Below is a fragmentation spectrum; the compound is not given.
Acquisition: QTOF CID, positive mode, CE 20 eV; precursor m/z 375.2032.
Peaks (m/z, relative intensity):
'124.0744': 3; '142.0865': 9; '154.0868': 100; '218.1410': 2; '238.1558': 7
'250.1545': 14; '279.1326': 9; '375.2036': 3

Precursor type [M+H]+; M(neutral) = 375.2032 - 1.0073 = 374.1959 Da.
Within 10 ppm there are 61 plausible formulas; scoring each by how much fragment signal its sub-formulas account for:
C19H26N4O4 +1.4 ppm, 100%
C14H27ClN8O2 +3.7 ppm, 100%
C13H27N8O3P +4.1 ppm, 100%
C12H23FN10O3 +5.5 ppm, 100%
Equal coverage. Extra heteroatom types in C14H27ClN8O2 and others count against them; C19H26N4O4 stands (+1.4 ppm, RDBE 9).
Annotated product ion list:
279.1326 C14H19N2O4+, loss of C5H8N2
250.1545 C13H20N3O2+, loss of C6H7NO2
238.1558 C12H20N3O2+, loss of C7H7NO2
154.0868 C8H12NO2+, loss of C11H15N3O2
142.0865 C7H12NO2+, loss of C12H15N3O2
Parts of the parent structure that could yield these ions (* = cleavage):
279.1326 *C1C(CNC(=O)c2cocc2C)CC(=O)N1CCOC
250.1545 *CC1CC(=O)N(CCOC)C1c1cnn(C)c1C
238.1558 *C1CC(=O)N(CCOC)C1c1cnn(C)c1C
154.0868 *CC1CC(=O)N(CCOC)C1*
Conclusion: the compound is COCCN1C(=O)CC(CNC(=O)c2cocc2C)C1c1cnn(C)c1C, formula C19H26N4O4.
